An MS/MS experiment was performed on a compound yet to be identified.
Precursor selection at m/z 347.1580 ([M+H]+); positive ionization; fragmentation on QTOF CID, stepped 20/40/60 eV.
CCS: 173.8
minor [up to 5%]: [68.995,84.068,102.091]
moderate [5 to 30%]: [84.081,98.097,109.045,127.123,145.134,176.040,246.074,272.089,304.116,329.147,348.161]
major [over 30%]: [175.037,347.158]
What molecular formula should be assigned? C16H21F3N2O3. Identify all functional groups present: amide; alcohol; tertiary amine; benzene ring; piperazine; trifluoromethyl. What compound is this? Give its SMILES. CC(O)CN1CCN(C(=O)Cc2ccc(OC(F)(F)F)cc2)CC1.
